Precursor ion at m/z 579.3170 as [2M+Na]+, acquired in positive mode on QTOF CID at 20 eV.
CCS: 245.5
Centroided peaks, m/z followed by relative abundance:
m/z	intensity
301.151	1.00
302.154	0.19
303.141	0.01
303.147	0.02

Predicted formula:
C15H22N2O3
